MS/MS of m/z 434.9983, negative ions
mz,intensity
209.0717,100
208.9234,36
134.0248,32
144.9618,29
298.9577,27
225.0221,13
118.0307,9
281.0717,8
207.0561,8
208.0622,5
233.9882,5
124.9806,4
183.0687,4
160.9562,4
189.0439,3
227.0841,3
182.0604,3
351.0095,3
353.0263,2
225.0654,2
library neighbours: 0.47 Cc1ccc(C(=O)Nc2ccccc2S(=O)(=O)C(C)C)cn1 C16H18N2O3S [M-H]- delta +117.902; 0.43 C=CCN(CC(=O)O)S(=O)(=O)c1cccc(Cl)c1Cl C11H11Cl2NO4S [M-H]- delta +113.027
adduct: [M-H]-
neutral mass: 436.0051
formula: C19H14Cl2N2O4S
rdbe: 13
groups: amide, phenol, aniline nitrogen, sulfonamide, benzene ring, aryl chloride
name: 3-(3,4-dichlorobenzenesulfonamido)-N-(2-hydroxyphenyl)benzamide
smiles: O=C(Nc1ccccc1O)c1cccc(NS(=O)(=O)c2ccc(Cl)c(Cl)c2)c1
instrument: Bruker timsTOF Pro 2
collision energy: 60 eV
ccs: 196.9
